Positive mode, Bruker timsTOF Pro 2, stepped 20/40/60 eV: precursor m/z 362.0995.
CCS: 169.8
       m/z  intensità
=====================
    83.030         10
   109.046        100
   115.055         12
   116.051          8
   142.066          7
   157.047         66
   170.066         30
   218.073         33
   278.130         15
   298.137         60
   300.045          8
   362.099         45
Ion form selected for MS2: [M+H]+. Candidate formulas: C12H11F4N7O2 (+3.3 ppm), C13H20Cl2F3N3O (-3.7 ppm), C14H17F2N3O4S (+4.0 ppm), C18H9F2N7 (+9.6 ppm); 106 CHNOPSFCl formulas within 10 ppm. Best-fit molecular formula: C14H17F2N3O4S. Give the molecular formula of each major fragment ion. 300.045 C11H11FN3O4S+, 157.047 C8H7F2O+. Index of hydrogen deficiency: 7. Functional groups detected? sulfone; alcohol; benzene ring. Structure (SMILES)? CCCn1c(CO)nnc1S(=O)(=O)Cc1ccccc1OC(F)F. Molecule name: (5-{[2-(difluoromethoxy)phenyl]methanesulfonyl}-4-propyl-4H-1,2,4-triazol-3-yl)methanol.
